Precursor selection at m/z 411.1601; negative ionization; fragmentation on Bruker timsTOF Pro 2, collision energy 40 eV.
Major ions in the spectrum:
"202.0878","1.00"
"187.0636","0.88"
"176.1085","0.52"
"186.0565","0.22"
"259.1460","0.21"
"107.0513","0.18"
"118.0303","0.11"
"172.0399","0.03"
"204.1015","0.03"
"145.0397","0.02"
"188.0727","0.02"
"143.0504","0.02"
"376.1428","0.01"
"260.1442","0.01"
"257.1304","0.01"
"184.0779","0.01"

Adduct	[M+HCOO]-
Neutral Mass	366.1613
Precursor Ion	C19H27N2O6S-
Fragments	259.1460 C15H19N2O2-; 202.0878 C12H12NO2-; 186.0565 C11H8NO2-; 176.1085 C11H14NO-; 107.0513 C7H7O-
Formula	C18H26N2O4S
Rdbe	7
Groups	methoxy, urea, benzene ring
Smiles	COc1ccc(C(NC(=O)N(CCS(C)(=O)=O)C2CC2)C2CC2)cc1
